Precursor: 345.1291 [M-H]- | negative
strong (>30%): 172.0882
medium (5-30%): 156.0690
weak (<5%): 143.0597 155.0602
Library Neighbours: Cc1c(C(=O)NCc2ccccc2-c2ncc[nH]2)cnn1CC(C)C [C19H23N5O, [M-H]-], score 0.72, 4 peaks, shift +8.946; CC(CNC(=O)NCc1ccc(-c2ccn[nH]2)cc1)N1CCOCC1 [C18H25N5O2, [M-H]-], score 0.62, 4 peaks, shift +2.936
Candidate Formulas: C14H21F2N4O2P (-1.9 ppm), C15H21ClF2N4O (-2.4 ppm), C16H16F2N6O (+2.9 ppm); 76 CHNOPSFCl formulas within 10 ppm
Formula: C16H16F2N6O
Smiles: O=C(NCc1ncc(-c2ccccc2)[nH]1)Nc1ccn(CC(F)F)n1
Instrument: Bruker timsTOF Pro 2
Collision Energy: 40 eV
Ccs: 199.6
